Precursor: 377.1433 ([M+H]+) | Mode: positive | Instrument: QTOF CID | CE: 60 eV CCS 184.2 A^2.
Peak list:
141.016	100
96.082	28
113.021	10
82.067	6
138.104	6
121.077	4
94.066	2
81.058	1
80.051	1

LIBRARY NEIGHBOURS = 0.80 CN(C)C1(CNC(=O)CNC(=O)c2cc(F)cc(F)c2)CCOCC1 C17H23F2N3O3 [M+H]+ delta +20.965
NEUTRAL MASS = 376.1347
CANDIDATE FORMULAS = C9H20F3N8O3P (+3.2 ppm), C18H18F2N4O3 (+3.5 ppm), C12H21ClN8O4 (-3.7 ppm), C15H31Cl2O4P (+6.2 ppm), C10H26Cl2N8OS (+8.7 ppm); 113 CHNOPSFCl formulas within 10 ppm
FORMULA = C18H18F2N4O3
PRECURSOR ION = C18H19F2N4O3+
FRAGMENTS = 141.016 C7H3F2O+, 113.021 C6H3F2+, 96.082 C6H10N+
GROUPS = amide; benzene ring; pyrrolidine; aryl fluoride
SMILES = Cc1nnc(C23CCC2CCN3C(=O)CNC(=O)c2ccc(F)cc2F)o1
